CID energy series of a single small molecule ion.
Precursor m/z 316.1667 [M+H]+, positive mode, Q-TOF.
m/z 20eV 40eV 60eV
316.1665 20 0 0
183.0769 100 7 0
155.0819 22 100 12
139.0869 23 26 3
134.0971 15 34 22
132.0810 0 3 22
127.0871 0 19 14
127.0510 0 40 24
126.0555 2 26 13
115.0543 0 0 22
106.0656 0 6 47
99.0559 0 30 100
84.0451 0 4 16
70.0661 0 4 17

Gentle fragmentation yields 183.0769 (C8H11N2O3+) as the main ion, while stronger fragmentation makes 99.0559 (C4H7N2O+) the main ion.
fragments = 183.0769 C8H11N2O3+; 155.0819 C7H11N2O2+; 139.0869 C7H11N2O+; 134.0971 C9H12N+; 132.0810 C9H10N+; 127.0871 C6H11N2O+; 127.0510 C5H7N2O2+; 126.0555 C6H8NO2+
formula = C17H21N3O3
smiles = CC1Cc2ccccc2N1C(=O)CCCN1C(=O)CN(C)C1=O
